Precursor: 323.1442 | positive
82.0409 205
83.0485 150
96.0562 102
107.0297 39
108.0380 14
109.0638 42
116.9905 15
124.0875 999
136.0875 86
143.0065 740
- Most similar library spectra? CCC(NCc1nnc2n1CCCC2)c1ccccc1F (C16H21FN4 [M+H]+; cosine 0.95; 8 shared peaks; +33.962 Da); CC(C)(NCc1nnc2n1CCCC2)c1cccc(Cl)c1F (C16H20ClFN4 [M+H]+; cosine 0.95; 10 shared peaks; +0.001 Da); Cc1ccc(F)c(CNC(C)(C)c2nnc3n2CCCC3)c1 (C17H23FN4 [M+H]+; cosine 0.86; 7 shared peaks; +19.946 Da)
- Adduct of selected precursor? [M+H]+
- Neutral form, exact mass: 322.1361
- Possible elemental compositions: C21H19FO2 (0.0 ppm), C12H21F2N4O2P (-0.3 ppm), C16H20ClFN4 (+2.7 ppm), C9H22F3N4O3P (-3.8 ppm), C13H24ClFN4S (-7.8 ppm); 42 CHNOPSFCl formulas within 10 ppm
- Identify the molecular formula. C16H20ClFN4
- Top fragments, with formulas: 143.0065 C7H5ClF+; 136.0875 C7H10N3+; 124.0875 C6H10N3+; 109.0638 C5H7N3+; 107.0297 C7H4F+; 96.0562 C4H6N3+; 83.0485 C3H5N3+; 82.0409 C3H4N3+
- What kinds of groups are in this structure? secondary amine, benzene ring, aryl fluoride, aryl chloride
- Proposed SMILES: CCC(NCc1nnc2n1CCCC2)c1cccc(Cl)c1F
- MS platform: Bruker timsTOF Pro 2
- Energy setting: 60 eV
- Collision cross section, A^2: 167.1
